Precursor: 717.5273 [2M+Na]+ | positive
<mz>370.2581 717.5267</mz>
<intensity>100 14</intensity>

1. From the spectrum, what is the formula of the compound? C19H33N5O
2. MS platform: Bruker timsTOF Pro 2
3. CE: 20 eV
4. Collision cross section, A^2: 272.5
